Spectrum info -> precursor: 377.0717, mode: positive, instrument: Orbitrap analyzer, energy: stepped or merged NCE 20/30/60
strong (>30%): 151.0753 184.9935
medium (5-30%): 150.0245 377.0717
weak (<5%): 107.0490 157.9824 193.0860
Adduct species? [M+H]+. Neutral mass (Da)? 376.0648. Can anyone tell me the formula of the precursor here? C18H18ClN2O3S+. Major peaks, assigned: 184.9935 C7H6ClN2S+, 151.0753 C9H11O2+, 150.0245 C7H6N2S+. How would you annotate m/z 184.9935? C7H6ClN2S+. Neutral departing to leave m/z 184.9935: C11H12O3. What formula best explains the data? C18H17ClN2O3S. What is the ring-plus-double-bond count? 11. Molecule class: Methoxybenzenes. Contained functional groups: amide; methoxy; benzene ring; thiazole; aryl chloride. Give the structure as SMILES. COc1ccc(CCC(=O)Nc2nc3ccc(Cl)cc3s2)cc1OC.
